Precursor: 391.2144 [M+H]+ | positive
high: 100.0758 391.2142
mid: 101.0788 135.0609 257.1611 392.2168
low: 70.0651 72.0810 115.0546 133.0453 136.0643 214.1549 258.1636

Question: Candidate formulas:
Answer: C20H27FN4O3 (+1.0 ppm), C19H32ClFN2O3 (-3.7 ppm), C15H25F3N8O (-8.2 ppm); 72 CHNOPSFCl formulas within 10 ppm
Question: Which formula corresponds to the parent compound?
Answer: C20H27FN4O3
Question: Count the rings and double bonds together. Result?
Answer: 9
Question: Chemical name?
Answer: N-(4-fluoro-2,3-dihydro-1H-inden-1-yl)-4-[2-(morpholin-4-yl)acetyl]piperazine-1-carboxamide
Question: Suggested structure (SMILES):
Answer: O=C(CN1CCOCC1)N1CCN(C(=O)NC2CCc3c(F)cccc32)CC1
Question: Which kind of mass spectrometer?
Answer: Bruker timsTOF Pro 2
Question: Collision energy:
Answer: stepped 20/40/60 eV
Question: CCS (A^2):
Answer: 185.7
